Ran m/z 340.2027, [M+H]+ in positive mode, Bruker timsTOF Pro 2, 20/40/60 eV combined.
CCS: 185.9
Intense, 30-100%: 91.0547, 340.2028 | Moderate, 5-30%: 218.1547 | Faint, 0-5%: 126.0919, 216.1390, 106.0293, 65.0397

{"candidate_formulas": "C13H25N9S (+0.2 ppm), C14H31Cl2N5 (-0.7 ppm), C20H25N3O2 (+2.2 ppm), C12H29N5O4S (+4.1 ppm), C14H30ClN3O4 (+8.7 ppm); 29 CHNOPSFCl formulas within 10 ppm", "formula": "C20H25N3O2", "fragments": "218.1547 C14H20NO+; 216.1390 C14H18NO+; 126.0919 C7H12NO+; 91.0547 C7H7+", "groups": "amide; tertiary amine; benzene ring; pyridine; morpholine", "smiles": "O1CCN(Cc2ccccc2)CC1C(CC)NC(=O)c1ccncc1"}
